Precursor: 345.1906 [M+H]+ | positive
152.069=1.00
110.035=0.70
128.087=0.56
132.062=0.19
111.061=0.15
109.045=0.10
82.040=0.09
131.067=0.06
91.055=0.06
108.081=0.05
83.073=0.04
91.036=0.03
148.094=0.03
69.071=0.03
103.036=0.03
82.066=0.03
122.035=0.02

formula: C16H23F3N4O
fragments: 152.069 C6H9F3N+, 132.062 C6H8F2N+, 128.087 C7H11FN+, 111.061 C7H8F+, 110.035 C4H4N3O+
smiles: CC1(C)C(C(F)(F)F)CCN1C(=O)Nc1cnn(C(C)C2CC2)c1
instrument: Bruker timsTOF Pro 2
collision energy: 60 eV
ccs: 186.5
